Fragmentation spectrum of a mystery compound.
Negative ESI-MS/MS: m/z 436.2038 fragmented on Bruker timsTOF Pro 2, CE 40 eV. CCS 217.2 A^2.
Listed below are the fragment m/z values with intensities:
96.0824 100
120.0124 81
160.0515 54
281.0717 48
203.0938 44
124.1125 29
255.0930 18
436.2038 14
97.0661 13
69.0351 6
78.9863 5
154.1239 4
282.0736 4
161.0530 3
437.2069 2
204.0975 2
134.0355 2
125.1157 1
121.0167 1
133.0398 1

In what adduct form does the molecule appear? [M-H]-
Which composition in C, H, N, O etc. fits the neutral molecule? C20H31N5O4S
Which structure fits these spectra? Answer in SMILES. CS(=O)(=O)N1CCN(c2ccc(NC(=O)N3CCOCC(C4CCC4)C3)cn2)CC1
What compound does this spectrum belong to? 6-cyclobutyl-N-[6-(4-methanesulfonylpiperazin-1-yl)pyridin-3-yl]-1,4-oxazepane-4-carboxamide
